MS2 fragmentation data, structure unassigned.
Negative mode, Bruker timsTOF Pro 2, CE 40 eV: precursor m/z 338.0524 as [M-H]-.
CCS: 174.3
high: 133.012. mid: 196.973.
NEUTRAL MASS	339.0599
PRECURSOR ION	C15H16NO4S2-
FRAGMENTS	196.973 C8H5O2S2-; 133.012 C8H5S-
FORMULA	C15H17NO4S2
RDBE	8
GROUPS	carboxylic acid; sulfonamide; benzene ring; piperidine; thiophene
SMILES	CC1CCCN(S(=O)(=O)c2csc3ccccc23)C1C(=O)O
NAME	1-(1-benzothiophene-3-sulfonyl)-3-methylpiperidine-2-carboxylic acid
